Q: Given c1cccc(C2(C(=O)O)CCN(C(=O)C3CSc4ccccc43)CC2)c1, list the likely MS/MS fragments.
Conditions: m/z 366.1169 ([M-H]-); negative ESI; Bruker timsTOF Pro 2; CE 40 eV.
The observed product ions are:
Weak (≤ 5 %): 164.0303 [C9H8OS-] / 186.0907 [C12H12NO-] / 192.0478 [C10H10NOS-] / 198.0921 [C13H12NO-] | Medium (5–30 %): 158.0977 [C11H12N-] / 162.0129 [C9H6OS-] / 162.0169 / 188.1077 [C12H14NO-] / 286.1230 [C20H16NO-] / 320.1109 [C20H18NOS-] | Strong (> 30 %): 133.0106 [C8H5S-] / 135.0270 [C8H7S-] / 163.0196 / 322.1257 [C20H20NOS-]
CCS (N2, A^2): 205.8
